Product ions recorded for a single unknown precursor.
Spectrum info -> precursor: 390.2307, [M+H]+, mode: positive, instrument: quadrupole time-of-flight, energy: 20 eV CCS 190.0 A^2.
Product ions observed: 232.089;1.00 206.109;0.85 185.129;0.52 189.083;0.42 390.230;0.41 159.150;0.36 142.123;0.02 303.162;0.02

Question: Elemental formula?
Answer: C20H28FN5O2
Question: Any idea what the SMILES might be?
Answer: Cn1ccnc1C(NC(=O)NCC(C)(C)N1CCOCC1)c1ccccc1F
